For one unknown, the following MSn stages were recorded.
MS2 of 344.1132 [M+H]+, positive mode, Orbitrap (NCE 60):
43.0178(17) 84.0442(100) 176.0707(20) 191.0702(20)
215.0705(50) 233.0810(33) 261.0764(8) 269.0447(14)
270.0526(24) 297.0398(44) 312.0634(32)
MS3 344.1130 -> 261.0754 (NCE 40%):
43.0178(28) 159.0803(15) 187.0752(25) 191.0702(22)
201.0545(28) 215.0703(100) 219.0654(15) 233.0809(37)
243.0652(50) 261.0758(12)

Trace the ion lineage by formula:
C18H18NO6+ -(C4H5NO)-> C14H13O5+
Question: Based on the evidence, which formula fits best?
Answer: C18H17NO6
Question: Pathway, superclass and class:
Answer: Polyketides; Aromatic polyketides
Question: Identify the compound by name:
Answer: Usenamine A
Question: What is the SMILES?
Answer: CC(=O)c1c(O)c(C)c(O)c2c1OC1=CC(=O)C(=C(C)N)C(=O)C12C
